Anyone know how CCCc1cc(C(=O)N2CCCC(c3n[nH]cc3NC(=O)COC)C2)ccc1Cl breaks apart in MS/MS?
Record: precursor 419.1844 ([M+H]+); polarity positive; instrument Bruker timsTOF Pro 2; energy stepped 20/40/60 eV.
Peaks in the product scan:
115.0549;0.05,117.0705;0.04,125.0159;0.20,153.0472;0.05,181.0427;1.00,189.1142;0.05,221.1405;0.07,419.1855;0.75
